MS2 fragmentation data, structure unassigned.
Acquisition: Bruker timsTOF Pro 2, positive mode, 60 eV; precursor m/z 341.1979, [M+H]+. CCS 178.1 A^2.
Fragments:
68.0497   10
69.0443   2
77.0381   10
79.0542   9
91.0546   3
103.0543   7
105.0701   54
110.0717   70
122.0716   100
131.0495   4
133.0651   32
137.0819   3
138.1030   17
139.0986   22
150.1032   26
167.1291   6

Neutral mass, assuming [M+H]+: 341.1979 - 1.0073 = 340.1906 Da.
39 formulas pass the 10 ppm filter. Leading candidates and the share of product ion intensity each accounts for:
C12H24N10S 0.0 ppm, 100%
C19H24N4O2 +2.1 ppm, 100%
C14H25ClN8 +4.6 ppm, 100%
C14H22F2N8 -8.6 ppm, 100%
C15H20N10 +9.9 ppm, 100%
The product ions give C19H24N4O2 and C15H20N10 the same support; formula: C19H24N4O2 (+2.1 ppm, RDBE 10).
Going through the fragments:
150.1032 C8H12N3+, loss of C11H13NO2
133.0651 C9H9O+, loss of C10H16N4O
122.0716 C6H8N3+, loss of C13H17NO2
110.0717 C5H8N3+, loss of C14H17NO2
105.0701 C8H9+, loss of C11H16N4O2
Cleaved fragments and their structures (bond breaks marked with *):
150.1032 *Cc1nnc(C2CCC2)n1C
133.0651 *C1CCOc2ccccc21
122.0716 *c1nnc(C2CCC2)n1*
The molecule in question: N-[(5-cyclobutyl-4-methyl-4H-1,2,4-triazol-3-yl)methyl]-2-(3,4-dihydro-2H-1-benzopyran-4-yl)acetamide (C19H24N4O2), SMILES C(=O)(CC1CCOc2ccccc21)NCc1nnc(C2CCC2)n1C.
